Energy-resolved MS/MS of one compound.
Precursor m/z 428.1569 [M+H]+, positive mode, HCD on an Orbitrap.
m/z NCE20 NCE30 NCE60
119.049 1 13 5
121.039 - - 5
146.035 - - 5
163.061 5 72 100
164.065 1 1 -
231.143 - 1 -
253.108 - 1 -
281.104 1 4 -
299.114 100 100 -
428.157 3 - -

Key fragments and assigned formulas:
163.061 C7H7N4O+; 119.049 C8H7O+
Which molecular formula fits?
C20H21N5O6
Any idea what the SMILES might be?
NC1=NC(=O)C2C(CCc3ccc(C(=O)NC(CCC(=O)O)C(=O)O)cc3)=CN=C2N1
Any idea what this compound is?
Pemetrexed (disodium hemipenta
